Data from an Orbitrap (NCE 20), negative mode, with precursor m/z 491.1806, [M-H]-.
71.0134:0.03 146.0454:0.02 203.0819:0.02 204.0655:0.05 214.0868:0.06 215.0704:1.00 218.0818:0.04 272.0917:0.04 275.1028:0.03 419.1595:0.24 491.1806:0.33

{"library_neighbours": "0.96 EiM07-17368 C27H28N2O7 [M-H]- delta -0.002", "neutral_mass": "492.1897", "formula": "C27H28N2O7", "groups": "carboxylic acid; amide; benzene ring", "smiles": "Cc1c(OCC(=O)NC(Cc2ccccc2)C(=O)NCCC(=O)O)ccc2c3c(c(=O)oc12)CCC3", "name": "EiM07-17364"}
